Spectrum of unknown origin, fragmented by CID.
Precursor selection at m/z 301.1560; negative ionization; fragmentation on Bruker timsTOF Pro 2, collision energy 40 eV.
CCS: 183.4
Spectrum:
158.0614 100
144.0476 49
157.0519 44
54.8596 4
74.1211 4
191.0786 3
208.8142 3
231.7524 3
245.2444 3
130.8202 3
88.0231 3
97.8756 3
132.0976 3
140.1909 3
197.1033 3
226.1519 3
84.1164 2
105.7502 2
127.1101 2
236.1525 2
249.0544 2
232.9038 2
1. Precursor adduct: [M-H]-
2. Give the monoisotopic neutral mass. 302.1630
3. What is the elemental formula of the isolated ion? C17H21N2O3-
4. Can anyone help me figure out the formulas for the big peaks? 158.0614 C10H8NO-; 157.0519 C10H7NO-
5. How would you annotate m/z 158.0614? C10H8NO-
6. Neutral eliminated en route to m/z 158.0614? C7H13NO2
7. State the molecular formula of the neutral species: C17H22N2O3
8. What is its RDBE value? 8
9. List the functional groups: amide, alcohol, benzene ring, pyridine
10. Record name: N-(3-hydroxy-2,3-dimethylbutan-2-yl)-2-(4-oxo-1,4-dihydroquinolin-1-yl)acetamide
11. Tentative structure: CC(C)(O)C(C)(C)NC(=O)Cn1ccc(=O)c2ccccc21
